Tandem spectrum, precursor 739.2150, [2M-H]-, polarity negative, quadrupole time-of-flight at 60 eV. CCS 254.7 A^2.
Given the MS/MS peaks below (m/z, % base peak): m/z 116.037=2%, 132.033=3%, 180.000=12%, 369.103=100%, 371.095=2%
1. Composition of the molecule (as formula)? C18H18N4O3S
2. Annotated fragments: 369.103 C18H17N4O3S-
3. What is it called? 1-benzoyl-4-{1H-pyrrolo[2,3-b]pyridine-3-sulfonyl}piperazine
4. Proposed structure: O=C(c1ccccc1)N1CCN(S(=O)(=O)c2c[nH]c3ncccc23)CC1
